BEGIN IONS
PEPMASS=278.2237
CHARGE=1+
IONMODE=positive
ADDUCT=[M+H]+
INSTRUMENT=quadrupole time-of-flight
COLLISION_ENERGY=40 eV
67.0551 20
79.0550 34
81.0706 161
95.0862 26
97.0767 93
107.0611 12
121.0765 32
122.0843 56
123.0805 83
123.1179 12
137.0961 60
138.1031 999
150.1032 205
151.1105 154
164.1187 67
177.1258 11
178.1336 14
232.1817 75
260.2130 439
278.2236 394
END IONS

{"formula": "C16H27N3O", "smiles": "CCc1cc(NCCCC2CCCCC2O)nc(C)n1"}
